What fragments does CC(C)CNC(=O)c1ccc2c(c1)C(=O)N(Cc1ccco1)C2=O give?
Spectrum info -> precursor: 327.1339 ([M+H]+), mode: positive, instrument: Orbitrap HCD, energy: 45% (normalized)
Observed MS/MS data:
M/Z  Relative
57.070  51
81.033  100
148.039  33
160.039  31
191.045  19
203.045  68
254.044  80
271.071  37
